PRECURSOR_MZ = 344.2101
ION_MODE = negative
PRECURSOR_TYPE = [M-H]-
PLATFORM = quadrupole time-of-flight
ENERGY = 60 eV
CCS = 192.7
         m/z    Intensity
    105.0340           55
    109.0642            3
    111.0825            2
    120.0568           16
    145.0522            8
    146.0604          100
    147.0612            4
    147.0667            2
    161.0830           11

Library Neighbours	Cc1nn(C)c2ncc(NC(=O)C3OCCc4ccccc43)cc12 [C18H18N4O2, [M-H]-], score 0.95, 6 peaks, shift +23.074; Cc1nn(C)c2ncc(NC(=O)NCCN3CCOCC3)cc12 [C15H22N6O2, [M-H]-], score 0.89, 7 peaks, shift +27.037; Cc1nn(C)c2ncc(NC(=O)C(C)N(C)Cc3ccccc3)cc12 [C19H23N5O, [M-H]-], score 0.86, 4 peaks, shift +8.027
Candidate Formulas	C18H27N5O2 (+2.6 ppm), C15H31N5O2S (-7.2 ppm), C16H26F3N5 (+9.7 ppm); 18 CHNOPSFCl formulas within 10 ppm
Formula	C18H27N5O2
Smiles	Cc1nn(C)c2ncc(NC(=O)NCCOC3CCCCC3C)cc12
